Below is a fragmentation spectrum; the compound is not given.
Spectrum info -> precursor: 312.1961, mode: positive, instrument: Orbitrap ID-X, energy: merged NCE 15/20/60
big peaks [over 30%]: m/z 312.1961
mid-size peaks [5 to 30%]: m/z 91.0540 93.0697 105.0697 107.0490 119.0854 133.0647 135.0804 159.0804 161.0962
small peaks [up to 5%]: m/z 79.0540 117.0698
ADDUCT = [M+H]+
FORMULA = C20H25NO2
SMILES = CC12CCC3=C4CCC(=O)C=C4CCC3C1CCC2(O)CC#N
NAME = Dienogest
